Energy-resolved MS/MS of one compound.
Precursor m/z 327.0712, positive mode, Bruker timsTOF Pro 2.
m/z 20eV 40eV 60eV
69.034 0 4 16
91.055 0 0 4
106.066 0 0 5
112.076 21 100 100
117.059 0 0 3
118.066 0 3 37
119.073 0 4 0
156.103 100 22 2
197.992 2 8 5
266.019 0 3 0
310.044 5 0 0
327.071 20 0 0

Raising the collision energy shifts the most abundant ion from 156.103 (C8H14NO2+) to 112.076 (C6H10NO+).
1. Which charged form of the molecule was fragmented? [M+H]+
2. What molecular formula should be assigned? C14H19BrN2O2
3. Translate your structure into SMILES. CC1OCCC1C(=O)NCCNc1cccc(Br)c1
